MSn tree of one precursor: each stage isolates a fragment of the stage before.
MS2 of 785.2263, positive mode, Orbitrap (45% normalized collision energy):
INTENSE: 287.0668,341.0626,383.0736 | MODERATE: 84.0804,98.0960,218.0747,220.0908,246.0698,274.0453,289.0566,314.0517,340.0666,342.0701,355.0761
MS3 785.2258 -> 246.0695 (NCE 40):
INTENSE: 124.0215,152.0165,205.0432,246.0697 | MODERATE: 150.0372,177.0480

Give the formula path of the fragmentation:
C38H38ClN8O7S+ -(C26H26ClN5O6)-> C12H12N3OS+
State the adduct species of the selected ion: [M+H]+
Anyone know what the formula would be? C38H37ClN8O7S
In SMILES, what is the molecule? Cc1sc2c(c1C)C(c1ccc(Cl)cc1)=NC(CC(=O)NCCCCNC(=O)COc1cccc3c1C(=O)N(C1CCC(=O)NC1=O)C3=O)c1nnc(C)n1-2
So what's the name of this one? dBET1
